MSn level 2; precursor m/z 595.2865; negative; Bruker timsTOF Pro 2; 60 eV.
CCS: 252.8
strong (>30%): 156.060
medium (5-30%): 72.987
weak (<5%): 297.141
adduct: [2M-H]-
formula: C13H22N4O2S
fragments: 156.060 C6H10N3S-
smiles: CC(C)Cc1nnc(NC(=O)NC2(C)CCOCC2)s1
name: 1-(4-methyloxan-4-yl)-3-[5-(2-methylpropyl)-1,3,4-thiadiazol-2-yl]urea
